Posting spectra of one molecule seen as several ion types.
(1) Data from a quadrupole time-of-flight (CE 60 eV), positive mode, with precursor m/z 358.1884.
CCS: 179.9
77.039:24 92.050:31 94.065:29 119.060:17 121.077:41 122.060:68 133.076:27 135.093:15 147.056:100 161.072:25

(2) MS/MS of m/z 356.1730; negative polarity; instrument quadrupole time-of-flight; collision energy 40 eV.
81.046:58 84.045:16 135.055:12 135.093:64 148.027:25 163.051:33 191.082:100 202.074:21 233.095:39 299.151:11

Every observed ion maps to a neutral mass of 357.1811 from 358.1884 as [M+H]+; 357.1803 from 356.1730 as [M-H]-.
{"formula": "C18H23N5O3", "fragments": "from the [M+H]+ precursor, 147.056 C8H7N2O+, 122.060 C7H8NO+, 121.077 C7H9N2+, 94.065 C6H8N+, 92.050 C6H6N+", "smiles": "COc1cccc(CNC(=O)C2CCC(=O)N(C)C2c2ccnn2C)n1", "name": "(2S,3S)-N-[(6-methoxypyridin-2-yl)methyl]-1-methyl-2-(1-methyl-1H-pyrazol-5-yl)-6-oxopiperidine-3-carboxamide"}
